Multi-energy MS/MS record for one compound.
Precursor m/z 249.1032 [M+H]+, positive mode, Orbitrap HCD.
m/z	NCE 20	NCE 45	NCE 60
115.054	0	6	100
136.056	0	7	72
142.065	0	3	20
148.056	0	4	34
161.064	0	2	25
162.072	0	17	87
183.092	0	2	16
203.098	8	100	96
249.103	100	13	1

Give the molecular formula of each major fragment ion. 203.098 C12H12FN2+; 183.092 C12H11N2+. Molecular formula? C13H13FN2O2. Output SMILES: Cc1nn(-c2ccccc2F)c(C)c1CC(=O)O.
